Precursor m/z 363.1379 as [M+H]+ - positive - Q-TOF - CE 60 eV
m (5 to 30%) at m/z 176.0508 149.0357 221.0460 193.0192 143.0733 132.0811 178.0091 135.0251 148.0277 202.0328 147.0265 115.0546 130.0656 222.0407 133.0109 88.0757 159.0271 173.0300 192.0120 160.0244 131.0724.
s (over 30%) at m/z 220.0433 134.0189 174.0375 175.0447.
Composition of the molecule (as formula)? C18H22N2O4S. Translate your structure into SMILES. CCOC(=O)c1cc2cc(NC(C)C(=O)N3CCOCC3)ccc2s1.
